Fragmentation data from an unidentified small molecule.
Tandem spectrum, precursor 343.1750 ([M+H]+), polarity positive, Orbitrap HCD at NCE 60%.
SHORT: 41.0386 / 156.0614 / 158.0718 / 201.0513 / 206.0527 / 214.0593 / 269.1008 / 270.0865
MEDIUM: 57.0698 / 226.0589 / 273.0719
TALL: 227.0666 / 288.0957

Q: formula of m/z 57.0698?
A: C4H9+
Q: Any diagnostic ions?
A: 57.0698 = butyl cation
Q: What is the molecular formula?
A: C16H21F3N4O
Q: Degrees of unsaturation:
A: 7
Q: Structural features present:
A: amide, pyrazole, pyrimidine, trifluoromethyl
Q: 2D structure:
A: CC(C)CNC(=O)c1cc2nc(C(C)(C)C)cc(C(F)(F)F)n2n1
